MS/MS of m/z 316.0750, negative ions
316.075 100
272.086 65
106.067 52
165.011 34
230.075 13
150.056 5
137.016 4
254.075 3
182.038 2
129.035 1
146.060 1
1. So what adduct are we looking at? [M-H]-
2. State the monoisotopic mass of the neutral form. 317.0819
3. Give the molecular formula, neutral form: C17H16ClNO3
4. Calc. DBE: 10
5. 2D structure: Cc1ccc(C(=O)O)cc1NC(=O)CCc1cccc(Cl)c1
6. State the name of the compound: 3-[3-(3-chlorophenyl)propanamido]-4-methylbenzoic acid
7. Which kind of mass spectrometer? Bruker timsTOF Pro 2
8. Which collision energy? stepped 20/40/60 eV
9. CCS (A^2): 177.7
